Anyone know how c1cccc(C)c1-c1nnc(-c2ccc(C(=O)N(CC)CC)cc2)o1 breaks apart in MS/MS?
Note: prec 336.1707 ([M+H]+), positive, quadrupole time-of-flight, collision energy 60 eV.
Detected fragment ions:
- over 30%: 90.034; 91.054; 146.026
- 5 to 30%: 77.039; 105.034; 118.029; 119.049; 178.078
